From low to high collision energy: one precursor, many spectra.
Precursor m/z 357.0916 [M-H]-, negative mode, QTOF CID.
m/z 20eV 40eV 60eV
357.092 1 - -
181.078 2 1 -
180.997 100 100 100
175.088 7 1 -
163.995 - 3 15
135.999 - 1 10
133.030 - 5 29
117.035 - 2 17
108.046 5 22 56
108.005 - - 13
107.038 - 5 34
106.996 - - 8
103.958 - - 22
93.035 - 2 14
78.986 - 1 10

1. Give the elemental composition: C18H18N2O4S
2. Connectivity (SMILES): CS(=O)(=O)c1ccccc1C(=O)Nc1cccc(OCCCC#N)c1
